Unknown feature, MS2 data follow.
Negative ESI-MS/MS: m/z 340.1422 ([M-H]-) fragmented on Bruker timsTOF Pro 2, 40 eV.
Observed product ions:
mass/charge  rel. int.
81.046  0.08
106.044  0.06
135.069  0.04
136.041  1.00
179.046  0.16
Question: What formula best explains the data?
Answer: C17H19N5O3
Question: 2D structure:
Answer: Cc1cc([N+](=O)[O-])ccc1C(=O)NCc1nnc(C2CC2)n1C1CC1
